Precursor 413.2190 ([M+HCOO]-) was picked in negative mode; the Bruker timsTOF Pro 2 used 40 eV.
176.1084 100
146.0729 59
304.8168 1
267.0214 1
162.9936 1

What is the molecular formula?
C21H28N4O2
Top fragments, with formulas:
176.1084 C11H14NO-, 146.0729 C8H8N3-
Identify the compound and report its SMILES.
COC1CC(CNC(=O)c2ccc(CC(C)C)cc2)N(c2ccncn2)C1
